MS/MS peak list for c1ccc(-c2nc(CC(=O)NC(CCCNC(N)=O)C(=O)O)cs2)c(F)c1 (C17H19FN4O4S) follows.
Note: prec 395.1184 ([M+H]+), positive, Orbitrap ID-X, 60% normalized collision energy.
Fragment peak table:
44.979,0.04 70.065,0.23 [C4H8N+]
70.995,0.36 113.071,0.04 [C5H9N2O+]
114.055,0.03 [C5H8NO2+] 122.040,0.06
165.017,0.02 192.028,1.00 [C10H7FNS+]
219.039,0.04 [C11H8FN2S+] 220.023,0.13 [C11H7FNOS+]
